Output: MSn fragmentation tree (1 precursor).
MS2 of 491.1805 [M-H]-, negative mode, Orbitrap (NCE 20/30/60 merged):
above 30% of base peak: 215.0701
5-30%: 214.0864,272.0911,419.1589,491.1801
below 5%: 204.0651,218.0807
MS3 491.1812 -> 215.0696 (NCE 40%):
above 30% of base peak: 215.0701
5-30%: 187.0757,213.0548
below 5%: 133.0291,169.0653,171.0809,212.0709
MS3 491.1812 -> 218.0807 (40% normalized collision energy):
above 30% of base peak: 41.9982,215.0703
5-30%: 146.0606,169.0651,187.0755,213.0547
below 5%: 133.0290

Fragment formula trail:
C27H27N2O7- -(C15H15NO4)-> C12H12NO3-
FORMULA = C27H28N2O7
SMILES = Cc1cc(OCC(=O)NC(Cc2ccccc2)C(=O)NCCC(=O)O)c2c3c(c(=O)oc2c1)CCC3
NAME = EiM07-17368
